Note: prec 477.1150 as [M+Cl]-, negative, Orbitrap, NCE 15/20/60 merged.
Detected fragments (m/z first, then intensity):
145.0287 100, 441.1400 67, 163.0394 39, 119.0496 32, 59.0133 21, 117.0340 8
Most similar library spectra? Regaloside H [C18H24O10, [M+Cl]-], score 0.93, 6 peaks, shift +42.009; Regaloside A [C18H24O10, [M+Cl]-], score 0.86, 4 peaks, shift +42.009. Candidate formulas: C20H26O11 (-4.3 ppm), C17H28F6O2S2 (+4.8 ppm), C14H25ClF2N8O2S (-4.9 ppm); 129 CHNOPSFCl formulas within 5 ppm. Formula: C20H26O11. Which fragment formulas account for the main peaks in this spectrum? 441.1400 C20H25O11-, 163.0394 C9H7O3-, 145.0287 C9H5O2-, 119.0496 C8H7O-, 59.0133 C2H3O2-. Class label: Lipids and lipid-like molecules / Glycerolipids. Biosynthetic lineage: Shikimates and Phenylpropanoids / Phenylpropanoids (C6-C3) / Cinnamic acids and derivatives. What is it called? Regaloside I. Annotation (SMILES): CC(=O)OCC(COC1OC(CO)C(O)C(O)C1O)OC(=O)C=Cc1ccc(O)cc1. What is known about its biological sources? Lilium auratum.
